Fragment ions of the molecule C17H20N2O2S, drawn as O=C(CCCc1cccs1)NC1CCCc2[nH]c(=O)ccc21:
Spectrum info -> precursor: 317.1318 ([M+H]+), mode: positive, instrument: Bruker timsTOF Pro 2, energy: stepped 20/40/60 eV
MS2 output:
77.0400 27
103.0554 163
104.0546 21
120.0820 63 C8H10N+
130.0663 174 C9H8N+
131.0501 34 C9H7O+
133.0531 29 C8H7NO+
148.0770 999 C9H10NO+
153.0376 25 C8H9OS+
317.1330 221 C17H21N2O2S+
Ion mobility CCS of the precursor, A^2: 175.9
